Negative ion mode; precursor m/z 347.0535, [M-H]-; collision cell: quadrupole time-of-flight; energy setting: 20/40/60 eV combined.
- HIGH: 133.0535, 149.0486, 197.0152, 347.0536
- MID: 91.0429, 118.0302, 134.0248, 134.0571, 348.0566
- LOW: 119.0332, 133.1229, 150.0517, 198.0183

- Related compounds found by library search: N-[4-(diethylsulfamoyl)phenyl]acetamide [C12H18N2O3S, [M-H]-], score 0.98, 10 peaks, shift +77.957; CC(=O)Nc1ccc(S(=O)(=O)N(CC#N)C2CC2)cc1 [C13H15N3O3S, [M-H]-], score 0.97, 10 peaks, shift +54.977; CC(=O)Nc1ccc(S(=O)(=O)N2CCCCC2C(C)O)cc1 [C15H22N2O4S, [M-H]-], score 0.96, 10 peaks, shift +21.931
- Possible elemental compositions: C15H16Cl2F2N2O (0.0 ppm), C16H16N2O3S2 (+1.6 ppm), C15H12F4O5 (-3.8 ppm), C9H13FN8O2S2 (+6.0 ppm), C16H19ClF2S2 (+6.6 ppm); 124 CHNOPSFCl formulas within 10 ppm
- Anyone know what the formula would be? C16H16N2O3S2
- Structure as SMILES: CC(=O)Nc1ccc(S(=O)(=O)N2CCSc3ccccc32)cc1
